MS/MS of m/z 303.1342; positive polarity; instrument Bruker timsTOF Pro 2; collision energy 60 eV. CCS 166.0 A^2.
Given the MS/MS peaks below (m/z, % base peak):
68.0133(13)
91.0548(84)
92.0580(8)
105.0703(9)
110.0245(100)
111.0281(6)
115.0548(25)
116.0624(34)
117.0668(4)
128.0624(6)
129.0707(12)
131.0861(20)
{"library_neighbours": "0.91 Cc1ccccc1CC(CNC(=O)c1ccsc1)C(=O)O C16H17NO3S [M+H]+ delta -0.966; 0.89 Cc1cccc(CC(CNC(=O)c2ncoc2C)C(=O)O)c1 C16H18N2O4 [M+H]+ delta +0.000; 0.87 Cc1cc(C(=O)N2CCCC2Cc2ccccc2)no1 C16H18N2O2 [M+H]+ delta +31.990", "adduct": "[M+H]+", "candidate_formulas": "C16H24ClFS (-0.7 ppm), C16H18N2O4 (+0.9 ppm), C11H21F3N2O2S (-2.2 ppm), C16H21ClF2O (+6.7 ppm), C9H23N2O7P (+8.7 ppm); 41 CHNOPSFCl formulas within 10 ppm", "formula": "C16H18N2O4", "groups": "carboxylic acid, amide, benzene ring", "smiles": "Cc1ccccc1CC(CNC(=O)c1ncoc1C)C(=O)O", "name": "3-[(5-methyl-1,3-oxazol-4-yl)formamido]-2-[(2-methylphenyl)methyl]propanoic acid"}
